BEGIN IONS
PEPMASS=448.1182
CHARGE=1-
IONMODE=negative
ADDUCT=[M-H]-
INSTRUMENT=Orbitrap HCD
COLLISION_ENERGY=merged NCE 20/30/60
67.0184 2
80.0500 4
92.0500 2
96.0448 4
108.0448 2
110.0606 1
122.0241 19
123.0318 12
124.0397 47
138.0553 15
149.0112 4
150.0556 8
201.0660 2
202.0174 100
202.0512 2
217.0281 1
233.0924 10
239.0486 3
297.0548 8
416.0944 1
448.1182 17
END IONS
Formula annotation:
C20H23N3O7S
Can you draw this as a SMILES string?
COC(=O)c1cc(S(=O)(=O)N2CCCC2C(=O)Nc2ccc3c(c2)OCCO3)cn1C
